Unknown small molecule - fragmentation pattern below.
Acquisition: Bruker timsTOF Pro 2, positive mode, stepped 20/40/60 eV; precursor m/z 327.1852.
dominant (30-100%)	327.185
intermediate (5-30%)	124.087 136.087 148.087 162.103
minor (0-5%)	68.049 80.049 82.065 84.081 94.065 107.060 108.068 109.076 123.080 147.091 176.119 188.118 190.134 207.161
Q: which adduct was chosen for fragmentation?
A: [M+H]+
Q: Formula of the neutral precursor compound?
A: C15H26N4O2S
Q: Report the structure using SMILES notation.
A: O=S(=O)(CCCC)N1CCC(CNc2ncc(C)c(C)n2)C1
